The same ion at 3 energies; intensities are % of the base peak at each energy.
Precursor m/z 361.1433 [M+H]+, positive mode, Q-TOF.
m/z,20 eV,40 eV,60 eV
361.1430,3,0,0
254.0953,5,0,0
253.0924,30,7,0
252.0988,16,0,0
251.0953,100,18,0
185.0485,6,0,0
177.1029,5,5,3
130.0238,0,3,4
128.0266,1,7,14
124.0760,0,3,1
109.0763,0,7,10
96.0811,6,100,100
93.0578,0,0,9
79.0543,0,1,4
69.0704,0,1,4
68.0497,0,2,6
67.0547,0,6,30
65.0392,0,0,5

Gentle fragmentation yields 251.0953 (C13H16ClN2O+) as the main ion, while stronger fragmentation makes 96.0811 (C6H10N+) the main ion.
1. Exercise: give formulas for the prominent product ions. 251.0953 C13H16ClN2O+, 128.0266 C6H7ClN+, 96.0811 C6H10N+, 67.0547 C5H7+
2. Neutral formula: C18H21ClN4O2
3. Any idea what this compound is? N-(4-chlorophenyl)-2-{[1-(5-cyclopropyl-1,2,4-oxadiazol-3-yl)cyclopentyl]amino}acetamide
4. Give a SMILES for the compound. O=C(CNC1(c2noc(C3CC3)n2)CCCC1)Nc1ccc(Cl)cc1
